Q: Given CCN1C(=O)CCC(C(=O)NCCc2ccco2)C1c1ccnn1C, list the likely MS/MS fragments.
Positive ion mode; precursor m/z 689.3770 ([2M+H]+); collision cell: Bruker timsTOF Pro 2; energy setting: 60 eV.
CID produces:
S (30-100%): 189.068; 208.144; 234.124. M (5-30%): 126.090; 206.093.
